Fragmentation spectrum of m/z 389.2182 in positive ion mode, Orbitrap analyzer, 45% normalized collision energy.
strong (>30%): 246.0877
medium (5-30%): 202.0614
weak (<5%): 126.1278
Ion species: [M+H]+. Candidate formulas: C20H28N4O4 (-0.3 ppm), C14H34Cl2N6O2 (-2.8 ppm), C17H35ClF2N2OS (-4.5 ppm); 36 CHNOPSFCl formulas within 5 ppm. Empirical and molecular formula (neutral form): C20H28N4O4. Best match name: 1-[(1-hydroxycycloheptyl)methyl]-3-[2-(morpholin-4-yl)-1,3-benzoxazol-6-yl]urea. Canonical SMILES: n1c(N2CCOCC2)oc2cc(NC(=O)NCC3(O)CCCCCC3)ccc12.
